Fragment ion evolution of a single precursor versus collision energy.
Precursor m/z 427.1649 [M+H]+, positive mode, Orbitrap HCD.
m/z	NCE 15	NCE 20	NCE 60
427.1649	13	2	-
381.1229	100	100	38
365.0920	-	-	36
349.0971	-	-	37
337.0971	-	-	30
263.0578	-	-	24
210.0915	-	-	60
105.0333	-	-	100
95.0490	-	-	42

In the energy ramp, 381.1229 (C24H17N2O3+) starts as the base peak and 105.0333 (C7H5O+) ends as it.
Can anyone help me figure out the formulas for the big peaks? 381.1229 C24H17N2O3+; 365.0920 C23H13N2O3+; 349.0971 C23H13N2O2+; 337.0971 C22H13N2O2+; 105.0333 C7H5O+; 95.0490 C6H7O+. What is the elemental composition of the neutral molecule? C26H22N2O4. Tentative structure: c1(C(=O)c2c(C(=O)OCC)nn(-c3cccc(OC)c3)c2-c2ccccc2)ccccc1.
